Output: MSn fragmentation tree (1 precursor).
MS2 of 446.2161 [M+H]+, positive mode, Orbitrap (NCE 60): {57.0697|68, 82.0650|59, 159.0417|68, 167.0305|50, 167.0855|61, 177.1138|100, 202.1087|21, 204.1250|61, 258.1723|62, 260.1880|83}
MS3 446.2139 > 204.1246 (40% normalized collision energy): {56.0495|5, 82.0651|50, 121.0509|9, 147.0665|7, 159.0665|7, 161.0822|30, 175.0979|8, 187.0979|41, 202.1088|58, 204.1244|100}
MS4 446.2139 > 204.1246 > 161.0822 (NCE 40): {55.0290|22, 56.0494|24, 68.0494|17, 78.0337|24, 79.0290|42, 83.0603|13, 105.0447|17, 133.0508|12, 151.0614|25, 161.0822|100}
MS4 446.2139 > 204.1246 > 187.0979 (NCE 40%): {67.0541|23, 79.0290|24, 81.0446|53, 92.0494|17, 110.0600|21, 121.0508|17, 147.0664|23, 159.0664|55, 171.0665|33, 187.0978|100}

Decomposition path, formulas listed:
C23H27F3N5O+ -(C13H13F3O)-> C10H14N5+ -(C2H5N)-> C8H9N4+
C23H27F3N5O+ -(C13H13F3O)-> C10H14N5+ -(H3N)-> C10H11N4+
{"formula": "C23H26F3N5O", "smiles": "CC(C)(C)c1ccc2nnc(C3CCN(C(=O)Cc4cccc(C(F)(F)F)c4)CC3)n2n1"}
